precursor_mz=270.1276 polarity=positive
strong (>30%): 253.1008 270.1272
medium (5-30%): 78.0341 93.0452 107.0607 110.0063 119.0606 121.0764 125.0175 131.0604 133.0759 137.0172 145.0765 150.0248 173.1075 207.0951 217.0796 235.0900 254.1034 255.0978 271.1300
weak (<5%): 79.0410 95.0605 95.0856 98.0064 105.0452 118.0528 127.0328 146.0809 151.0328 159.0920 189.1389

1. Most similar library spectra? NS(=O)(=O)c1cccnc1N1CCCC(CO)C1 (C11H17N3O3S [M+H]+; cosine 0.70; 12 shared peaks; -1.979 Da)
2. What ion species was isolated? [M+H]+
3. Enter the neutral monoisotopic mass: 269.1198
4. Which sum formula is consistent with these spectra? C12H19N3O2S
5. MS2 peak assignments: 253.1008 C12H17N2O2S+; 145.0765 C9H9N2+; 121.0764 C7H9N2+; 119.0606 C7H7N2+; 78.0341 C5H4N+
6. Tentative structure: CC1CCCN(c2ncccc2S(N)(=O)=O)CC1
7. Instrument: Bruker timsTOF Pro 2
8. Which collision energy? 20/40/60 eV combined
9. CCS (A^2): 155.6
